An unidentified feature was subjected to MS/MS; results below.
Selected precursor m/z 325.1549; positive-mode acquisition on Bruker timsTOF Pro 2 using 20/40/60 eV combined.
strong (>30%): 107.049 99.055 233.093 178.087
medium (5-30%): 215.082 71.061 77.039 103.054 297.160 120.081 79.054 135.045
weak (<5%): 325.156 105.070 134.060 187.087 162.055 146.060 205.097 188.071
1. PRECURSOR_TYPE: [M+H]+
2. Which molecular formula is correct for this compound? C19H20N2O3
3. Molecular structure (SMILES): Cc1ccccc1C1C(=O)NCCN1C(=O)Cc1cccc(O)c1
